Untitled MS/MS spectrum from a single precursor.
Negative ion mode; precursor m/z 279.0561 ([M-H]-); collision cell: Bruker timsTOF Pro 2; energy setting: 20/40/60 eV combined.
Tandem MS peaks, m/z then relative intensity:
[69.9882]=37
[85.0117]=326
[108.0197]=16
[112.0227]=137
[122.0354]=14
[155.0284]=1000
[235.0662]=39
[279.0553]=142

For [M-H]- the neutral molecule weighs 279.0561 + 1.0073 = 280.0634.
Candidates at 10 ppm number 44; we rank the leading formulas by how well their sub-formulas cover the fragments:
C11H12N4O3S +1.3 ppm, 100%
C8H13FN4O4S -2.8 ppm, 100%
C9H17N2O4PS -4.6 ppm, 100%
C8H10F2N4O5 +5.2 ppm, 100%
C13H10F2N2O3 -9.2 ppm, 100%
Spectrum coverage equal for C11H12N4O3S and C8H10F2N4O5. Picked C11H12N4O3S, +1.3 ppm, RDBE 8.
Interpretation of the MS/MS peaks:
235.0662 C10H11N4OS-, loss of carbon dioxide (CO2)
155.0284 C6H7N2OS-, loss of C5H4N2O2
112.0227 C5H6NS-, loss of C6H5N3O3
Assign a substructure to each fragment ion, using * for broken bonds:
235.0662 *Cn1ccc(NC(=O)c2scnc2CC)n1
155.0284 *NC(=O)c1scnc1CC
112.0227 *c1scnc1CC
Output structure CCc1ncsc1C(=O)Nc1ccn(CC(=O)O)n1, formula C11H12N4O3S.
